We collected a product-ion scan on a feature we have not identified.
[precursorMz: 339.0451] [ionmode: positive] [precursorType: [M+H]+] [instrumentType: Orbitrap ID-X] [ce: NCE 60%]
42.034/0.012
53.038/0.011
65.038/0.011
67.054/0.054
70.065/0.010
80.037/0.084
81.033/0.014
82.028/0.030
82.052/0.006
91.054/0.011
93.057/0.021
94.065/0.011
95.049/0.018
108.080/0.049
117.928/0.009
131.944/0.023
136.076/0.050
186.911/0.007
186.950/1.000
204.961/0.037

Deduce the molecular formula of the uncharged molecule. C13H15BrN4O2
Which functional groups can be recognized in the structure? amide; pyrrolidine; pyrazole; aryl bromide
Structure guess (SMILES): Cc1cc(C2CCCN2C(=O)c2c(Br)cnn2C)on1
Assigned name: 5-[1-(4-BROMO-1-METHYL-1H-PYRAZOLE-5-CARBONYL)PYRROLIDIN-2-YL]-3-METHYL-1,2-OXAZOLE
